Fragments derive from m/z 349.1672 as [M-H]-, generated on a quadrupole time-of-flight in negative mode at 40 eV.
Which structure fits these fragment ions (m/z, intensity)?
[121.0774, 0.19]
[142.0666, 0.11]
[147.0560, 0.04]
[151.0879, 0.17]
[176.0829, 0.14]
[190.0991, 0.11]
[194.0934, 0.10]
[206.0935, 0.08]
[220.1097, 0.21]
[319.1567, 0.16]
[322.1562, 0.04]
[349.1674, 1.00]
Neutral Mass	350.1743
Precursor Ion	C20H21N4O2-
Fragments	319.1567 C19H19N4O-; 220.1097 C11H14N3O2-; 176.0829 C9H10N3O-; 151.0879 C8H11N2O-; 121.0774 C7H9N2-
Neutral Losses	CH2O (formaldehyde) to 319.1567
Formula	C20H22N4O2
Rdbe	12
Groups	amide, nitrile, benzene ring, pyrrolidine, pyrazole
Smiles	N#CC1CN(C(=O)c2c[nH]nc2C2CCOCC2)CC1c1ccccc1
